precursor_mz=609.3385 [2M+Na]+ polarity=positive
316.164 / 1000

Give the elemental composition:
C15H23N3O3
Instrument:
Bruker timsTOF Pro 2
Which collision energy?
20 eV
Collision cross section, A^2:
248.7
